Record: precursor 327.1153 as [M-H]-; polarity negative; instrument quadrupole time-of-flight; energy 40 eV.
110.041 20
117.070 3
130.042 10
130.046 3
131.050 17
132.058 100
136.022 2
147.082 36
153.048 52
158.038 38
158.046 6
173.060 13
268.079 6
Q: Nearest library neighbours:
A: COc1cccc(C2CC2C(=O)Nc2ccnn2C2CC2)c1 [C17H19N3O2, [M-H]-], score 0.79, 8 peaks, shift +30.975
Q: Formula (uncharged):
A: C18H17FN2O3
Q: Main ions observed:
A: 158.038 C10H6O2-; 153.048 C7H6FN2O-; 147.082 C10H11O-; 132.058 C9H8O-; 110.041 C6H5FN-
Q: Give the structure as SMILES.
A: COc1cccc(C2CC2C(=O)Nc2ccc(F)c(C(N)=O)c2)c1
